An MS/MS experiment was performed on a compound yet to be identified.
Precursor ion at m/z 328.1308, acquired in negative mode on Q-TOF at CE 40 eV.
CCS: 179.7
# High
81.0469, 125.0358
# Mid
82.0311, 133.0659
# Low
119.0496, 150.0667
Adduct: [M-H]-. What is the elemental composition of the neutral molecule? C17H19N3O4. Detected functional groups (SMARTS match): carboxylic acid, amide, benzene ring, morpholine, pyrazole. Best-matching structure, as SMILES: Cn1ncc(C(=O)O)c1C(=O)N1CCOC(C)(c2ccccc2)C1.
